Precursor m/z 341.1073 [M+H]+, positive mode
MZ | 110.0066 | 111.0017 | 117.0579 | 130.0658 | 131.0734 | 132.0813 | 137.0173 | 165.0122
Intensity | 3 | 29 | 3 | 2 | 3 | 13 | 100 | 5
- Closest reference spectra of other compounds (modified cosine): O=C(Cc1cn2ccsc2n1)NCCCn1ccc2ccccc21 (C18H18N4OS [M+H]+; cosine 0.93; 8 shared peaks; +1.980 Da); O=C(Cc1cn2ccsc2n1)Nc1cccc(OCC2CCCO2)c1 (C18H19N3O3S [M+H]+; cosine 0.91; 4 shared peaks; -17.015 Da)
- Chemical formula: C17H16N4O2S
- Formula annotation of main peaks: 165.0122 C7H5N2OS+, 137.0173 C6H5N2S+, 132.0813 C9H10N+
- Functional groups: amide, benzene ring, imidazole, thiazole
- 2D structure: NC(=O)C1CCN(C(=O)Cc2cn3ccsc3n2)c2ccccc21
- MS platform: Bruker timsTOF Pro 2
- Collision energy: 60 eV
- CCS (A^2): 175.7
